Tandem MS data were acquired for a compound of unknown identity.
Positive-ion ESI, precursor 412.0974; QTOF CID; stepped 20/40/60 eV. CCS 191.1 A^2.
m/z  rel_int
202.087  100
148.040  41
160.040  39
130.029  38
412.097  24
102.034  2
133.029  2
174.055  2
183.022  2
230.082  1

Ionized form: [M+H]+. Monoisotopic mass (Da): 411.0889. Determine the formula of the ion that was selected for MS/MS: C20H18N3O5S+. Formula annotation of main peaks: 202.087 C12H12NO2+; 160.040 C9H6NO2+; 148.040 C8H6NO2+. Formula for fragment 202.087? C12H12NO2+. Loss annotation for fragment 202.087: C8H6N2O3S. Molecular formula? C20H17N3O5S. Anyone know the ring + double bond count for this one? 14. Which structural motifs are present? ester; imide; benzene ring; thiazole; pyrimidine. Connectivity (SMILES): CC(C)C(C(=O)OCc1cc(=O)n2ccsc2n1)N1C(=O)c2ccccc2C1=O.
